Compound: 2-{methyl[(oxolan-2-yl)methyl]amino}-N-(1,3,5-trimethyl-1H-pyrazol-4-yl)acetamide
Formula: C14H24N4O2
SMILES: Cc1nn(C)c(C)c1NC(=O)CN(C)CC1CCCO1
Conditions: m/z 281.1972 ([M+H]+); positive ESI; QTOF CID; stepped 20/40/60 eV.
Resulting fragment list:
67.0546 2 C5H7+
83.0494 2 C5H7O+
84.0812 29 C5H10N+
85.0653 6 C5H9O+
126.1030 3 C6H12N3+
128.1076 100 C7H14NO+
197.1399 2 C9H17N4O+
281.1979 38 C14H25N4O2+
